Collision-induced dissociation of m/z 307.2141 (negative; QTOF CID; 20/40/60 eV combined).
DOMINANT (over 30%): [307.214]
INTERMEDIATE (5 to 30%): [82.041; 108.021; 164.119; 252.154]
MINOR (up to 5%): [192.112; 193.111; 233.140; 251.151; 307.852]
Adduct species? [M-H]-. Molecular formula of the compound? C16H28N4O2. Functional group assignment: amide, tertiary amine, morpholine, pyrazole. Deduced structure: CCC1CN(C(C)C(=O)Nc2ccnn2C(C)CC)CCO1.
